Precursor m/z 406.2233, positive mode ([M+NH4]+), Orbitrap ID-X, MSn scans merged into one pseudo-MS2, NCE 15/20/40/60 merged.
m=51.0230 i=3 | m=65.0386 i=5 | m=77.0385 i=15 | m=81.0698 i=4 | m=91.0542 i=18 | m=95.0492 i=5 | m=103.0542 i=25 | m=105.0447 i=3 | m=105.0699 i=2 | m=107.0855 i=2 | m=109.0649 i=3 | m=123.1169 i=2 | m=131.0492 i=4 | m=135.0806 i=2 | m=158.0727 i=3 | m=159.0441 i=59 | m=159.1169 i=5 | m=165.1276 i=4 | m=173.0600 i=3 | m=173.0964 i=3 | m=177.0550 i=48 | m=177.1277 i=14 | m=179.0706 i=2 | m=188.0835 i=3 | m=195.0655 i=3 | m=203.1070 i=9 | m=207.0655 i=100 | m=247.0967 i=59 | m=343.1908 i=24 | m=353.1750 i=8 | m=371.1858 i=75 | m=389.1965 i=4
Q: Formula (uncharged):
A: C22H28O6
Q: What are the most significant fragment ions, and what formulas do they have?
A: 371.1858 C22H27O5+, 207.0655 C11H11O4+, 159.0441 C10H7O2+
Q: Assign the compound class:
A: Terpene lactones
Q: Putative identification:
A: Mycophenolic acid IV
Q: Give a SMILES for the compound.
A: COc1c(C)c2c(c(O)c1CC=C(C)CCC=C(C)CCC(=O)O)C(=O)OC2
